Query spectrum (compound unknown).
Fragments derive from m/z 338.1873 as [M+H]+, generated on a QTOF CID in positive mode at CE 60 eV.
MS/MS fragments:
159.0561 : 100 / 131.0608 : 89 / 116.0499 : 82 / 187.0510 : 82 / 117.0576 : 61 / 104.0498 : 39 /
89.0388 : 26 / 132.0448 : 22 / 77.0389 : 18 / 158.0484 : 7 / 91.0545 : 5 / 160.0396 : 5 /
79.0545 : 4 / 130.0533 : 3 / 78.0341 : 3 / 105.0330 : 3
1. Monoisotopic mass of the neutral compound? 337.1790
2. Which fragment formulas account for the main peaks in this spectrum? 187.0510 C10H7N2O2+; 159.0561 C9H7N2O+; 131.0608 C8H7N2+; 117.0576 C8H7N+; 116.0499 C8H6N+
3. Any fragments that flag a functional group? 77.0389 = phenyl
4. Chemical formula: C20H23N3O2
5. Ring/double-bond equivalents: 11
6. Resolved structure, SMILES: O=C(c1ccc(-n2cc[nH]c2=O)cc1)N1CC(C2CC2)CC1C1CC1
